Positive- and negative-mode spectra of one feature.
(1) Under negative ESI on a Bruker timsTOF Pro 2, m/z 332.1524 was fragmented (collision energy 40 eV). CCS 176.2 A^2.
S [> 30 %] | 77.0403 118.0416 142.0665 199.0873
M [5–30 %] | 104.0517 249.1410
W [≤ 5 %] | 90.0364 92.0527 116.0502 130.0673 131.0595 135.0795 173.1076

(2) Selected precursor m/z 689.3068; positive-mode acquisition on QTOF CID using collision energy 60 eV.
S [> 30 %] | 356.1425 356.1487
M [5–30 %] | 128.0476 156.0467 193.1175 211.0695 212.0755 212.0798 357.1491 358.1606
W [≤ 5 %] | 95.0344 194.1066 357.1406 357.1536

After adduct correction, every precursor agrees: 333.1597 from 332.1524 as [M-H]-; 333.1588 from 689.3068 as [2M+Na]+.
Write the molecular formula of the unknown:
C19H19N5O
Which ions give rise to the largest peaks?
from the [M-H]- precursor, 199.0873 C12H11N2O-, 142.0665 C10H8N-, 118.0416 C6H4N3-, 116.0502 C8H6N-
Proposed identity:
2-(1H-1,2,3-benzotriazol-1-yl)-N-[3-(1H-indol-3-yl)propyl]acetamide
Give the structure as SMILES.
O=C(Cn1nnc2ccccc21)NCCCc1c[nH]c2ccccc12
